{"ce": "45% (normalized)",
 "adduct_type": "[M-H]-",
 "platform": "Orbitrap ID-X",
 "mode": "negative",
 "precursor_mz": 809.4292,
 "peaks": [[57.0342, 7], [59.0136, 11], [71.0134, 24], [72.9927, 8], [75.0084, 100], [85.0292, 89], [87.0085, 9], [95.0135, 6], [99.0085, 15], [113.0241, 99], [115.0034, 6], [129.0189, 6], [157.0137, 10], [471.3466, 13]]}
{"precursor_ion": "C42H65O15-", "fragments": "471.3466 C30H47O4-; 157.0137 C6H5O5-; 113.0241 C5H5O3-; 99.0085 C4H3O3-; 85.0292 C4H5O2-; 75.0084 C2H3O3-; 71.0134 C3H3O2-; 59.0136 C2H3O2-", "diagnostic_ions": "113.0241 = hexuronic-acid or hexose ring fragment; 59.0136 = acetate or sugar cross-ring ion", "formula": "C42H66O15", "rdbe": "10", "np_class": "Terpenoids / Triterpenoids / Oleanane triterpenoids", "smiles": "CC1(C)CCC2(C(=O)OC3OC(CO)C(O)C(O)C3O)CCC3(C)C(=CCC4C5(C)CCC(OC6OC(C(=O)O)C(O)C(O)C6O)C(C)(CO)C5CCC43C)C2C1", "name": "Ilexoside xlviii"}
